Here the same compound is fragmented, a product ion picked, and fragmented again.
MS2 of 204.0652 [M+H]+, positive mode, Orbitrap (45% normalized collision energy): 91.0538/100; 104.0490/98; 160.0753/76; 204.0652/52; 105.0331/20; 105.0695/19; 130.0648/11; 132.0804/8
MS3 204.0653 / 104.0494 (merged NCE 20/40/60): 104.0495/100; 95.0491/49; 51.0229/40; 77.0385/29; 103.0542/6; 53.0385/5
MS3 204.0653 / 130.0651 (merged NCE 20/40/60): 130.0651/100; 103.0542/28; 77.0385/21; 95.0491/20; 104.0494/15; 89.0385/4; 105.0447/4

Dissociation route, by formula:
C11H10NO3+, minus C2H2O3 gives C9H8N+
FORMULA: C11H9NO3
SMILES: Cc1nc(-c2ccccc2)oc1C(=O)O
NAME: 4-methyl-2-phenyl-1,3-oxazole-5-carboxylic Acid
